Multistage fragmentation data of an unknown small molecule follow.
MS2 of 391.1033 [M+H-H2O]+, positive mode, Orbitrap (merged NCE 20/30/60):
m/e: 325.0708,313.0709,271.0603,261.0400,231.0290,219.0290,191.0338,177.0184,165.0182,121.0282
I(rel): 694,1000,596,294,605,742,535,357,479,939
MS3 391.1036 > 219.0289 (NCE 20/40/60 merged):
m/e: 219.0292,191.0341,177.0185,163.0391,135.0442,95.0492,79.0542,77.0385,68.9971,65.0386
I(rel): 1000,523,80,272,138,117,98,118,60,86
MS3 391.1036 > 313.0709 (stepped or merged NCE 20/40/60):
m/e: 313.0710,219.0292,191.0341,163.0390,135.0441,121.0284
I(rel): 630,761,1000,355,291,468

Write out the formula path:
C19H19O9+ -(C8H12O4)-> C11H7O5+
C19H19O9+ -(C2H6O3)-> C17H13O6+
Question: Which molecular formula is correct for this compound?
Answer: C19H20O10
Question: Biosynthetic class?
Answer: Polyketides; Phloroglucinols
Question: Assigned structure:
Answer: Oc1ccc(C(=O)c2c(O)cc(O)c(C3OC(CO)C(O)C(O)C3O)c2O)cc1
Question: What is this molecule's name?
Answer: Iriflophenone 3-C-glucoside
